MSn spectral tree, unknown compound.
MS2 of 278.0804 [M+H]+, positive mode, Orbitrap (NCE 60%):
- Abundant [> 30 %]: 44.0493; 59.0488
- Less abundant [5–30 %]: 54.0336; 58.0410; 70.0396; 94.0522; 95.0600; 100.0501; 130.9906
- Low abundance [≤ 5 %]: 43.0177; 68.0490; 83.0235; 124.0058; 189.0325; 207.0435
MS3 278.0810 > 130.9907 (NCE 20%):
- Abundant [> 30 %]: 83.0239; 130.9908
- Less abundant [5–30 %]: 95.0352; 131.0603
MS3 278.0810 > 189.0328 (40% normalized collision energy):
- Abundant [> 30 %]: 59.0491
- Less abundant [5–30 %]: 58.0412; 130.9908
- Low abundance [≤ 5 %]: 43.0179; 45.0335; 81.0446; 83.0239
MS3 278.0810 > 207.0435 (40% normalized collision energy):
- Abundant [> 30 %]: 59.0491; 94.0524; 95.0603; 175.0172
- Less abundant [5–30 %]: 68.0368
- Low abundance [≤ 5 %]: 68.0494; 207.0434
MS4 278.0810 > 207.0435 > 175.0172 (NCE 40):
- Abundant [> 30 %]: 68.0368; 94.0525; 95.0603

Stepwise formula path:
C9H16N3O5S+ -(C6H13NO3)-> C3H3N2O2S+
C9H16N3O5S+ -(C3H7NO2)-> C6H9N2O3S+
Formula	C9H15N3O5S
Smiles	COCCn1cc(S(=O)(=O)N(C)CC(=O)O)cn1
